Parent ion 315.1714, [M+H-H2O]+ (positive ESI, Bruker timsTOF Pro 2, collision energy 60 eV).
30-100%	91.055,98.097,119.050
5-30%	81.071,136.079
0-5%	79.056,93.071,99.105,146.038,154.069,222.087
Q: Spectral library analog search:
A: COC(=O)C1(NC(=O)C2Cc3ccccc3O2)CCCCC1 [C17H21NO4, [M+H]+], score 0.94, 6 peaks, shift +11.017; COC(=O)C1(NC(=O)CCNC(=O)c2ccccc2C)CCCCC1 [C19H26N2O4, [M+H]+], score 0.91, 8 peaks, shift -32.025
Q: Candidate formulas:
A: C17H29ClO4 (-2.3 ppm), C18H24N2O4 (+3.3 ppm), C15H28ClF3O2 (+5.1 ppm), C13H22F2N6O2 (-7.7 ppm), C8H26Cl2N10 (+8.4 ppm); 36 CHNOPSFCl formulas within 10 ppm
Q: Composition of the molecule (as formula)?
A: C18H24N2O4
Q: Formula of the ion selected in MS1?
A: C18H23N2O3+
Q: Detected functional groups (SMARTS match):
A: carboxylic acid; amide; benzene ring
Q: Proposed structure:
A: Cc1ccccc1C(=O)NCCC(=O)NC1(C(=O)O)CCCCC1
